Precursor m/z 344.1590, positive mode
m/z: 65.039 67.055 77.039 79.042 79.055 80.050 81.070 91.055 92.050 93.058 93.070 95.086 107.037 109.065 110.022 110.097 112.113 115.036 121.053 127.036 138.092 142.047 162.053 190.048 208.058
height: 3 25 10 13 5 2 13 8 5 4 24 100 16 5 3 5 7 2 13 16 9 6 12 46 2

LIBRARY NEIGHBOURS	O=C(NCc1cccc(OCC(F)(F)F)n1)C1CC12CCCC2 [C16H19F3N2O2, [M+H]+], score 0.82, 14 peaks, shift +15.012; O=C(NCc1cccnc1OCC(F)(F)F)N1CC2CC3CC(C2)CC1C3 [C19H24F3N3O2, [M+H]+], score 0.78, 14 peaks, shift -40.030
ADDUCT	[M+H]+
FORMULA	C16H20F3N3O2
FRAGMENTS	190.048 C8H7F3NO+; 107.037 C6H5NO+; 95.086 C7H11+; 93.070 C7H9+; 67.055 C5H7+
SMILES	C1CC2CCCC2N1C(=O)NCc1cccc(OCC(F)(F)F)n1
INSTRUMENT	Bruker timsTOF Pro 2
COLLISION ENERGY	60 eV
CCS	175.2
